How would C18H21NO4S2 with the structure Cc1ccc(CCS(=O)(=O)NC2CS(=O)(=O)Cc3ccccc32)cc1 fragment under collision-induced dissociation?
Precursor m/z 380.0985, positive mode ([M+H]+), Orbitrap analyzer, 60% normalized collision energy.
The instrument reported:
91.054 62 C7H7+
115.054 25 C9H7+
116.062 44 C9H8+
117.070 81 C9H9+
119.085 100 C9H11+
130.077 19
132.057 17
134.018 14 C8H6S+
135.026 50 C8H7S+
